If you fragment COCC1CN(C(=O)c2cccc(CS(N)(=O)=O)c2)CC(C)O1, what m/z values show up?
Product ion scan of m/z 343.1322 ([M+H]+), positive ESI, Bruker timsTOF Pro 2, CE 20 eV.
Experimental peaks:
96.0815  2
116.0712  3
119.0498  12
198.0227  100
232.1347  2
262.1446  4
285.0917  3
286.0789  3
311.1071  20
343.1331  75
CCS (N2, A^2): 175.2
